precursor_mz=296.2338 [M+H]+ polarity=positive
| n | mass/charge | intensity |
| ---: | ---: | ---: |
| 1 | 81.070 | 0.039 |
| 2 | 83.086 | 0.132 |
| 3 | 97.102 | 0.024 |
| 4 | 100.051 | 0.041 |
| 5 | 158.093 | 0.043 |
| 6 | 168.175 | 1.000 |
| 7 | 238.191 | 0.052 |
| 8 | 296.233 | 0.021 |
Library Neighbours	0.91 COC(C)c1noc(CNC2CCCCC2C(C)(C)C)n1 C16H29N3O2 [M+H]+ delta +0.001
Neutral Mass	295.2260
Candidate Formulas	C9H29N9S (-0.5 ppm), C16H29N3O2 (+1.9 ppm), C13H30FN3O3 (-2.0 ppm), C11H30ClN7 (+4.7 ppm), C9H26FN9O (+7.1 ppm)
Formula	C16H29N3O2
Groups	methoxy, secondary amine
Smiles	COC(C)c1noc(CNC2CC(C)CCC2C(C)C)n1
Instrument	Bruker timsTOF Pro 2
Collision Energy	20 eV
Ccs	174.8
